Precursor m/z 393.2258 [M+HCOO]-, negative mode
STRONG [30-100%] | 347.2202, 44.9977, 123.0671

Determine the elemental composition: C17H28N6O2. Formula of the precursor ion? C18H29N6O4-. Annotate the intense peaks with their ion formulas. 347.2202 C17H27N6O2-, 123.0671 C5H7N4-. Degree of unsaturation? 7. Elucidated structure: C1CCCCC1(CNC(=O)N1CCn2cnnc2C1)N1CCOCC1. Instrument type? Orbitrap ID-X. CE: NCE 20%.
